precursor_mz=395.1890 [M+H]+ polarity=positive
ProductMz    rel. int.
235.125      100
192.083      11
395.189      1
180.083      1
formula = C22H23FN4O2
fragments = 235.125 C13H16FN2O+; 192.083 C11H11FNO+
smiles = O=C(c1ccc(F)cc1)N1CCCN(CCc2nc3ccccc3c(=O)[nH]2)CC1
instrument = Bruker timsTOF Pro 2
collision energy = 20 eV
ccs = 190.1
